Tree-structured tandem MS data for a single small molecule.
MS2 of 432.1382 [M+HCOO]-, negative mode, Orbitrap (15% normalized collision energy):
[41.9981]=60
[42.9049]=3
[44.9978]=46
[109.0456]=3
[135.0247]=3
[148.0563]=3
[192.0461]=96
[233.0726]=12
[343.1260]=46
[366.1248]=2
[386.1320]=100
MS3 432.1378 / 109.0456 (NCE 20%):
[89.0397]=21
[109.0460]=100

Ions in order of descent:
C21H20F2N3O5-, minus C14H14FN3O5 gives C7H6F-
What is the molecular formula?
C20H19F2N3O3
Structural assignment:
c1(C2C(=O)NCCN2C(=O)CNC(=O)Cc2cccc(F)c2)ccccc1F
